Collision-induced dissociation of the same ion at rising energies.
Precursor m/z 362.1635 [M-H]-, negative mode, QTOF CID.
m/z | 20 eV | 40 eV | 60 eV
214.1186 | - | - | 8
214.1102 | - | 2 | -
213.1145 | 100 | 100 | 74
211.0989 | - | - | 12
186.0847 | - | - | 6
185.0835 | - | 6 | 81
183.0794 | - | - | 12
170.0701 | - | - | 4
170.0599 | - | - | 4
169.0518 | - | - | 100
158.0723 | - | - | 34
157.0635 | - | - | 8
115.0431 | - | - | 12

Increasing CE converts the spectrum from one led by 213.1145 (C12H13N4-) to one led by 169.0518 (C9H5N4-).
Formula: C20H21N5O2
Smiles: COc1ccc(NC(=O)N2CCCC2c2nc(-c3ccccc3)n[nH]2)cc1
Name: N-(4-methoxyphenyl)-2-(3-phenyl-1H-1,2,4-triazol-5-yl)pyrrolidine-1-carboxamide
